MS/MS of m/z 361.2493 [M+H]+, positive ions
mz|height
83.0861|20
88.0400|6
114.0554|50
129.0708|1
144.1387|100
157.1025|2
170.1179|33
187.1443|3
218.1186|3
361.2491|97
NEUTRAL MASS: 360.2413
FORMULA: C21H32N2O3
FRAGMENTS: 218.1186 C13H16NO2+; 187.1443 C9H19N2O2+; 170.1179 C9H16NO2+; 144.1387 C8H18NO+; 114.0554 C5H8NO2+; 88.0400 C3H6NO2+; 83.0861 C6H11+
GROUPS: urea, benzene ring, morpholine
SMILES: CC(C)CC1COCCN1C(=O)NCC1(c2ccccc2)CCOCC1
INSTRUMENT: Bruker timsTOF Pro 2
COLLISION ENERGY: 20 eV
CCS: 187.0
